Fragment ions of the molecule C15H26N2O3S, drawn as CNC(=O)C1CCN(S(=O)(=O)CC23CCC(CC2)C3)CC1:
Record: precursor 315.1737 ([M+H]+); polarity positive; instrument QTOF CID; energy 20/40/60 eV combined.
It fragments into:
       MZ rel. int.
  67.0545       419
  81.0701       136
  82.0653        74
 109.1020      1000
 112.0223        75
 141.1030        91
 171.0595       100
 189.0700        65
 220.1703        68
 251.2123       356
 284.1311        56
 315.1744       570
